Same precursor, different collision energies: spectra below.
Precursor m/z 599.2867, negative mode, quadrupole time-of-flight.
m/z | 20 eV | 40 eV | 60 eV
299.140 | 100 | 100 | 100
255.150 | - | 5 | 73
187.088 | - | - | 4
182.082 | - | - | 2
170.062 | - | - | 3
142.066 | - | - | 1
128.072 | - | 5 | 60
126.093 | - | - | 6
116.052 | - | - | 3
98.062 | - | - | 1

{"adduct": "[2M-H]-", "fragments": "299.140 C17H19N2O3-; 255.150 C16H19N2O-; 128.072 C6H10NO2-", "formula": "C17H20N2O3", "smiles": "CC1(C(=O)O)CCN(C(=O)CCc2c[nH]c3ccccc23)C1", "name": "1-[3-(1H-indol-3-yl)propanoyl]-3-methylpyrrolidine-3-carboxylic acid"}
